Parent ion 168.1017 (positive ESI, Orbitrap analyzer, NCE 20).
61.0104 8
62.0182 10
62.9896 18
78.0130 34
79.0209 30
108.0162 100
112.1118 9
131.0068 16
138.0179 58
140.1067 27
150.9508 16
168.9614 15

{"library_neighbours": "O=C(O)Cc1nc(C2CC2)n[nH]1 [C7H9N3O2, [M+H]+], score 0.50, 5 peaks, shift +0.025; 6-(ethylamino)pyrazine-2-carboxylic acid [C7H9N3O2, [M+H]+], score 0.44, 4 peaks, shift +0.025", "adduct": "[M+H-H2O]+", "formula": "C9H15NO3", "precursor_ion": "C9H14NO2+"}
